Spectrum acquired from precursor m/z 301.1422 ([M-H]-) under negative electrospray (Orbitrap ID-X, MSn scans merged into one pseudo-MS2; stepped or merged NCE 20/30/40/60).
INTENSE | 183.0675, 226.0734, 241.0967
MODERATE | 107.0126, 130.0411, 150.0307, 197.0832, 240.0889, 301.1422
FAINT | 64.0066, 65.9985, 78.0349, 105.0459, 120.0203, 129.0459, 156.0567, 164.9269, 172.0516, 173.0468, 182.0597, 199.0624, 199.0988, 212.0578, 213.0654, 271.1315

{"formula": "C14H18N6O2", "precursor_ion": "C14H17N6O2-", "fragments": "240.0889 C12H10N5O-, 226.0734 C11H8N5O-, 212.0578 C10H6N5O-", "rdbe": "9", "smiles": "CCn1nccc1CN(CCO)c1ncnc2onc(C)c12"}
